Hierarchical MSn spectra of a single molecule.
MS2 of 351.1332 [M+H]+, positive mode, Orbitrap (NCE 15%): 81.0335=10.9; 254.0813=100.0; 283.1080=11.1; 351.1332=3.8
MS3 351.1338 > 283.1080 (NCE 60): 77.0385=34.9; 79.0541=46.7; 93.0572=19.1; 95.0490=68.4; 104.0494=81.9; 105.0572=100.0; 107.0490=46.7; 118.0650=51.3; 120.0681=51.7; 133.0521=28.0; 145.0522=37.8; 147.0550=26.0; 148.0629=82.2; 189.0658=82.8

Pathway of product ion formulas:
C20H19N2O4+ -(C4H4O)-> C16H15N2O3+
1. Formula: C20H18N2O4
2. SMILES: O=C(COc1ccccc1)Nc1cccc(C(=O)NCc2ccco2)c1
